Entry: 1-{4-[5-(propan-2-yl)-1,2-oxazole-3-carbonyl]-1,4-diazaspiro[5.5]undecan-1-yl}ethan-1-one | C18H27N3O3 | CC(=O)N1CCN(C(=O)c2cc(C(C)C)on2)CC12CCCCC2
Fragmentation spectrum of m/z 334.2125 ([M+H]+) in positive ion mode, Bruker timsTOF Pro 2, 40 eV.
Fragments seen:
(86.061,11) "C4H8NO+" | (95.087,9) "C7H11+"
(137.072,8) "C7H9N2O+" | (138.056,10) "C7H8NO2+"
(155.082,3) "C7H11N2O2+" | (180.114,13) "C9H14N3O+"
(181.098,100) "C9H13N2O2+" | (198.126,4)
CCS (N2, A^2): 182.0
